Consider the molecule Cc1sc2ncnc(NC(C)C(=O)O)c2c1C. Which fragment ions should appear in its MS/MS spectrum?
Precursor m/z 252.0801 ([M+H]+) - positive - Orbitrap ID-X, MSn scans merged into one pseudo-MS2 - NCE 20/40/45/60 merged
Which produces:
m/z|INTENSITY
58.995|5
67.054|11
91.054|6
118.065|11
119.073|6
126.037|7
136.021|9
138.037|29
154.032|9
163.032|30
164.040|28
179.064|100
180.059|7
181.043|9
206.075|53
252.080|22
